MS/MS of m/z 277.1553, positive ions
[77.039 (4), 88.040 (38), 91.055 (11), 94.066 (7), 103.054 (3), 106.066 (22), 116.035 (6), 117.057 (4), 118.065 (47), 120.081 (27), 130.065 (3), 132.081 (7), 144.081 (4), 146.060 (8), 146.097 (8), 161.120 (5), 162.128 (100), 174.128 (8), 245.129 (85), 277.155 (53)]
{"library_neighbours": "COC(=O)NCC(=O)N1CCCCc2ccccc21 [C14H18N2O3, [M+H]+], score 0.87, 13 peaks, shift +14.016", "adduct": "[M+H]+", "formula": "C15H20N2O3", "fragments": "245.129 C14H17N2O2+, 162.128 C11H16N+, 118.065 C8H8N+", "neutral_losses": "CH4O (methanol) to 245.129", "groups": "amide, methoxy, carbamate, benzene ring", "smiles": "c12ccccc1C(C)CCCN2C(=O)CNC(=O)OC", "instrument": "Bruker timsTOF Pro 2", "collision_energy": "20/40/60 eV combined", "ccs": "161.1"}
